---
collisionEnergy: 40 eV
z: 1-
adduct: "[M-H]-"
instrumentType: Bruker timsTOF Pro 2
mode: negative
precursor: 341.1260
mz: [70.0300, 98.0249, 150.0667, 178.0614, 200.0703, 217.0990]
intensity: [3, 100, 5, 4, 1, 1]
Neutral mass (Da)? 342.1328. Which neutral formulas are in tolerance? C17H18N4O4 (+1.4 ppm), C11H27N4O2PS2 (+5.8 ppm), C19H22ClF3 (-8.6 ppm); 67 CHNOPSFCl formulas within 10 ppm. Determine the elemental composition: C17H18N4O4. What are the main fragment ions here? 178.0614 C8H8N3O2-, 150.0667 C7H8N3O-, 98.0249 C4H4NO2-, 70.0300 C3H4NO-. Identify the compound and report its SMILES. Cc1ccc(N2CC(C(=O)Nc3ccn(CC(=O)O)n3)CC2=O)cc1.
